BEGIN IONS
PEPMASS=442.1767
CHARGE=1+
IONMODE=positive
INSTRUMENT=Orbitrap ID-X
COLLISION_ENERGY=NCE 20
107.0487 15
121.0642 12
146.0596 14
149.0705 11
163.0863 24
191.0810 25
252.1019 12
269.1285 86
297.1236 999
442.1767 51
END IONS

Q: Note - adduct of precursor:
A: [M+H]+
Q: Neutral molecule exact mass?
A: 441.1689
Q: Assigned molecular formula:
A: C26H23N3O4
Q: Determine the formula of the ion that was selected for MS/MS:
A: C26H24N3O4+
Q: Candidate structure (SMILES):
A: COc1ccc(C=NNC(=O)COc2ccccc2)cc1COc1cccc2cccnc12
